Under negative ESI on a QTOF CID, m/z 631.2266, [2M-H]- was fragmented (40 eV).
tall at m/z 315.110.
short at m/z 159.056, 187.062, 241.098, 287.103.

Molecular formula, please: C15H16N4O4. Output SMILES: O=C(c1ccc(-n2ccnn2)cc1)N1CCC(O)(C(=O)O)CC1.
